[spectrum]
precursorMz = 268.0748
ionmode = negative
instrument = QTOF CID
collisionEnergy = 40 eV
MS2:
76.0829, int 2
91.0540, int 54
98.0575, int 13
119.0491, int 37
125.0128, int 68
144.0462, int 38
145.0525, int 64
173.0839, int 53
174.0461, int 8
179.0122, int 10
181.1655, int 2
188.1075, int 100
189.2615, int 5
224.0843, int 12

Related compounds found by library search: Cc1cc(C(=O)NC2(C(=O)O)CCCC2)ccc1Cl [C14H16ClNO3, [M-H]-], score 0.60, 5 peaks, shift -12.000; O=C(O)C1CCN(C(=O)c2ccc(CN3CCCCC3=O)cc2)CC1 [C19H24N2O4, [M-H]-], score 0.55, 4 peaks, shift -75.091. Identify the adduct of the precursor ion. [M-H]-. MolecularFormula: C13H16ClNO3. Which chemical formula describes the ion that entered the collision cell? C13H15ClNO3-. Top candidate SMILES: Cc1c(Cl)cccc1C(=O)NC(C(=O)O)C(C)C. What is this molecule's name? (2R)-2-[(3-chloro-2-methylphenyl)formamido]-3-methylbutanoic acid.
